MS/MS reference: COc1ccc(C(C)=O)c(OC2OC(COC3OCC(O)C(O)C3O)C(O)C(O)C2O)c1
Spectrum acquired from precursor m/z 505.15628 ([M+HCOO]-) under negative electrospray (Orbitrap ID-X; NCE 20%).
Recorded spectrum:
- S [30-100%]: 165.05482 [C9H9O3-] 293.08701 [C11H17O9-]
- M [5-30%]: 89.02386 [C3H5O3-] 149.04481 [C5H9O5-]
- W [0-5%]: 71.01330 [C3H3O2-] 131.03436 [C5H7O4-]
